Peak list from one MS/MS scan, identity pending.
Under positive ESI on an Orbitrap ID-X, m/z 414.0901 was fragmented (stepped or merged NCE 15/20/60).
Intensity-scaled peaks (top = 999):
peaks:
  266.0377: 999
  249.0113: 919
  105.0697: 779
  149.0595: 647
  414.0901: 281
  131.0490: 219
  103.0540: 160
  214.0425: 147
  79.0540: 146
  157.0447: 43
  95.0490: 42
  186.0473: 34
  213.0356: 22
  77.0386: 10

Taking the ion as [M+H]+, the neutral mass is 414.0901 - 1.0073 = 413.0828 Da.
Accurate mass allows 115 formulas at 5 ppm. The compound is C22H17ClFNO4 (-0.5 ppm, 14 rings plus double bonds).
Proposed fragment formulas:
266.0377 C13H10ClFNO2+, loss of C9H8O2
249.0113 C13H7ClFO2+, loss of C9H11NO2
149.0595 C9H9O2+, loss of C13H9ClFNO2
131.0490 C9H7O+, loss of C13H11ClFNO3
105.0697 C8H9+, loss of C14H9ClFNO4
103.0540 C8H7+, loss of C14H11ClFNO4
79.0540 C6H7+, loss of C16H11ClFNO4
The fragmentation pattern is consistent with CC(NC(=O)c1cc(Cl)ccc1Oc1ccc(F)cc1)c1ccc(C(=O)O)cc1, formula C22H17ClFNO4.
